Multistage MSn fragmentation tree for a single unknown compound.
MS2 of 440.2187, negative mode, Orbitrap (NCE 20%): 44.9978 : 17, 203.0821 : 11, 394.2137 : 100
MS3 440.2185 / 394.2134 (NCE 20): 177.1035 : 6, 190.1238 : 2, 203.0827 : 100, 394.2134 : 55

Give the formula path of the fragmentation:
C24H30N3O5-, minus CH2O2 gives C23H28N3O3-
adduct: [M+HCOO]-
formula: C23H29N3O3
smiles: OC1CCN(C(C(=O)NC(C)C(=O)NCc2ccccc2)c2ccccc2)CC1
